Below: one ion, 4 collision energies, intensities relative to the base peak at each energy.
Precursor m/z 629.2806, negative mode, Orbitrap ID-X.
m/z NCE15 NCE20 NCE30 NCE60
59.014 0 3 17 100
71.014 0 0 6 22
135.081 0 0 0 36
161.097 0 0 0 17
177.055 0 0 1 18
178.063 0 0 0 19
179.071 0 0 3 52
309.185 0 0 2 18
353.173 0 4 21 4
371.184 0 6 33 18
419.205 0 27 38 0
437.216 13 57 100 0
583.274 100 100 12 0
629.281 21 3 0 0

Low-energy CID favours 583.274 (C29H43O12-), whereas high-energy CID favours 59.014 (C2H3O2-).
Fragmented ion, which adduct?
[M+HCOO]-
Main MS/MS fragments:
583.274 C29H43O12-; 437.216 C23H33O8-; 419.205 C23H31O7-; 371.184 C22H27O5-; 179.071 C10H11O3-; 178.063 C10H10O3-; 177.055 C10H9O3-; 161.097 C11H13O-
So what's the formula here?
C29H44O12
Molecule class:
Steroid lactones
NPClassifier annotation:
Terpenoids; Steroids
Compound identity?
ouabain
Molecular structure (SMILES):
CC1OC(OC2CC(O)C3(CO)C4C(O)CC5(C)C(C6=CC(=O)OC6)CCC5(O)C4CCC3(O)C2)C(O)C(O)C1O
